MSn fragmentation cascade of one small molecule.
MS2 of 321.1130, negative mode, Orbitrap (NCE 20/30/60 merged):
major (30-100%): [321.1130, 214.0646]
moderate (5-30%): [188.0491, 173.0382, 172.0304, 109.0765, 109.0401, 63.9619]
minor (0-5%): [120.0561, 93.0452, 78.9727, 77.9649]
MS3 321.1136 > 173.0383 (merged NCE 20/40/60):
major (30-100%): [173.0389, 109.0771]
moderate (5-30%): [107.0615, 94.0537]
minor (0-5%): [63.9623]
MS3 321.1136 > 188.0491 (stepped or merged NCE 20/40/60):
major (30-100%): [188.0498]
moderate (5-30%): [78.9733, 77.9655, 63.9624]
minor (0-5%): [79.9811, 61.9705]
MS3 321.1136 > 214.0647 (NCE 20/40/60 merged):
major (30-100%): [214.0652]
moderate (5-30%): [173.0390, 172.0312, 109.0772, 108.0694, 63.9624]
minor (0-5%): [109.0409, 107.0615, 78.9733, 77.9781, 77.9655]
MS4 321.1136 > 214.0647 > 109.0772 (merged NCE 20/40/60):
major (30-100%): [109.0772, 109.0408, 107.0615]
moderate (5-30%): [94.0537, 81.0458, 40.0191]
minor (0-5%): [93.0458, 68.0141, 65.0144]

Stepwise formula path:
C13H17N6O2S- -(C7H8N4)-> C6H9N2O2S-
C13H17N6O2S- -(C7H7N3)-> C6H10N3O2S-
C13H17N6O2S- -(C5H5N3)-> C8H12N3O2S- -(C2H3NO2S)-> C6H9N2-
- What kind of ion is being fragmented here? [M-H]-
- What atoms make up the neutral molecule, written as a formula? C13H18N6O2S
- 2D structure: Cc1nn(C)c(C)c1S(=O)(=O)NC1CN(c2cnccn2)C1
